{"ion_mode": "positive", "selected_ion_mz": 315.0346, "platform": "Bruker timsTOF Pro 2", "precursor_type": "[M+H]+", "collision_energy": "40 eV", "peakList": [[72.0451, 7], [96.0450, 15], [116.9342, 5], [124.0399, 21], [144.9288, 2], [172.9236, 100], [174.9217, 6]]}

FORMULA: C12H15BrN2O3
SMILES: CN(C)C(=O)C1CCN(C(=O)c2cc(Br)co2)C1
